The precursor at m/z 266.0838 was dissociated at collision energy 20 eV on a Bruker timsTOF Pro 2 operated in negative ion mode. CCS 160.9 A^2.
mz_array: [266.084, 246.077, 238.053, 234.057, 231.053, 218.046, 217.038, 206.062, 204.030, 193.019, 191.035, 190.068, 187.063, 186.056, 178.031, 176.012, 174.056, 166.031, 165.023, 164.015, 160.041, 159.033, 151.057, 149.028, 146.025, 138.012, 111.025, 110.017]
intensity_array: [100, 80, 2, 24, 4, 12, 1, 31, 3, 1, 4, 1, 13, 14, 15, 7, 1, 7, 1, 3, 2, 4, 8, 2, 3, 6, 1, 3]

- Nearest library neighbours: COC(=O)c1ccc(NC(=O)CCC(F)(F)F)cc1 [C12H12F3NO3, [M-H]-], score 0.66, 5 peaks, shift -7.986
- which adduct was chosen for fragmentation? [M-H]-
- Empirical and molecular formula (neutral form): C13H14FNO4
- For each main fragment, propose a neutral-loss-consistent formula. 246.077 C13H12NO4-; 234.057 C12H9FNO3-; 218.046 C11H8NO4-; 206.062 C11H9FNO2-; 187.063 C11H9NO2-; 186.056 C11H8NO2-; 178.031 C9H5FNO2-; 166.031 C8H5FNO2-
- Structural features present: ester; amide; phenol; methoxy; benzene ring; aryl fluoride
- Putative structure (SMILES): COC(=O)CN(C(=O)c1ccc(O)cc1F)C1CC1
